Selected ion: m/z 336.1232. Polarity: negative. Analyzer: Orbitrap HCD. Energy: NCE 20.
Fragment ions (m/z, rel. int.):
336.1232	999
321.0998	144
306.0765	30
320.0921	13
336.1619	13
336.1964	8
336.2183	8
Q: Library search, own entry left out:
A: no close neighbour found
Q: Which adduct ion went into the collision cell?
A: [M-H]-
Q: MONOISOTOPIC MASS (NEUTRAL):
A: 337.1314
Q: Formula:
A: C20H19NO4
Q: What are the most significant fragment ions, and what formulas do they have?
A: 321.0998 C19H15NO4-
Q: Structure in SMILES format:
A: COc1cc(C(=O)Nc2ccc3ccccc3c2)cc(OC)c1OC
